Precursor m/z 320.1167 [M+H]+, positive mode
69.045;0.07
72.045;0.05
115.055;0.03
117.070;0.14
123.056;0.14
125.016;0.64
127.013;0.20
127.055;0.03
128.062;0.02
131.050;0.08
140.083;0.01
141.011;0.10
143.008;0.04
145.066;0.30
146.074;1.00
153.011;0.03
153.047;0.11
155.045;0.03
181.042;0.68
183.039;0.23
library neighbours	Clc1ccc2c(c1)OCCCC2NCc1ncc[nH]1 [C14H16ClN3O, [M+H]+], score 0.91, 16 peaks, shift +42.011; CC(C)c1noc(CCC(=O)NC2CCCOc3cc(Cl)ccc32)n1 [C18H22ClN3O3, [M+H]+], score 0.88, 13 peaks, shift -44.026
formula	C16H18ClN3O2
precursor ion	C16H19ClN3O2+
fragments	181.042 C10H10ClO+; 153.047 C9H10Cl+; 145.066 C10H9O+; 125.016 C7H6Cl+; 117.070 C9H9+
smiles	c1ccn(CCC(=O)NC2CCCOc3cc(Cl)ccc32)n1
instrument	Bruker timsTOF Pro 2
collision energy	40 eV
ccs	178.6
